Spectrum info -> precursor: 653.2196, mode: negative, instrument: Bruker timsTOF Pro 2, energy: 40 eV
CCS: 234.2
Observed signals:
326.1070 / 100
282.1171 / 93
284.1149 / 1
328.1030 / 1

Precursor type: [2M-H]-. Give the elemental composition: C15H21NO5S. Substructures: carboxylic acid, methoxy, sulfonamide, benzene ring, pyrrolidine. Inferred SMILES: COc1cc(C)cc(C)c1S(=O)(=O)N1CC(C)C(C(=O)O)C1.
